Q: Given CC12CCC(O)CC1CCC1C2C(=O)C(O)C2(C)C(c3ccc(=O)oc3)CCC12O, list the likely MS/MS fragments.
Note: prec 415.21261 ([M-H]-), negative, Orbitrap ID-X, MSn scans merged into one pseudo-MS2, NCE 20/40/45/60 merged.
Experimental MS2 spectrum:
(249.14925,25) (259.13355,22) (262.12089,8) (277.14463,100) (353.21362,19) (371.22247,12) (397.20438,13) (415.21212,98)
